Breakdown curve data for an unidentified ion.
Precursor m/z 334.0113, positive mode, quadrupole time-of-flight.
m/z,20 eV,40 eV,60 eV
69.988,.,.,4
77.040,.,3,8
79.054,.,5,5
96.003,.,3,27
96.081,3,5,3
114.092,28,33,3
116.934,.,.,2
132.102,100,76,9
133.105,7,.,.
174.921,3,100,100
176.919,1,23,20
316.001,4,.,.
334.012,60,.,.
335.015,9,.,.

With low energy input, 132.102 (C6H14NO2+) is the prominent product ion; with high energy input, 174.921 (C5H4BrS+) is.
In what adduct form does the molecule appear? [M+H]+
Give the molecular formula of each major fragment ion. 174.921 C5H4BrS+, 132.102 C6H14NO2+, 114.092 C6H12NO+, 96.003 C5H4S+
Formula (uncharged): C12H16BrNO3S
Enter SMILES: C1(CO)CCC(CO)N1C(=O)Cc1cscc1Br
